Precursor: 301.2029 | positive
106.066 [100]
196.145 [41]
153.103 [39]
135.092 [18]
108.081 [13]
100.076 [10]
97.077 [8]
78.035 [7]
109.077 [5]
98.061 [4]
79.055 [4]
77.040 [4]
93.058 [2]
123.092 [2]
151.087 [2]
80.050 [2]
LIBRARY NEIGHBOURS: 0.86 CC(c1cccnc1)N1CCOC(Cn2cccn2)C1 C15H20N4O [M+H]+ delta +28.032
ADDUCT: [M+H]+
NEUTRAL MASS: 300.1950
CANDIDATE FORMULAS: C17H24N4O (+2.0 ppm), C15H29N2O2P (-3.5 ppm), C16H28O5 (+6.5 ppm), C14H28N4OS (-9.2 ppm); 11 CHNOPSFCl formulas within 10 ppm
FORMULA: C17H24N4O
PRECURSOR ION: C17H25N4O+
SMILES: Cc1cc(C)n(CC2CN(C(C)c3cccnc3)CCO2)n1
INSTRUMENT: Bruker timsTOF Pro 2
COLLISION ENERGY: 40 eV
CCS: 166.9
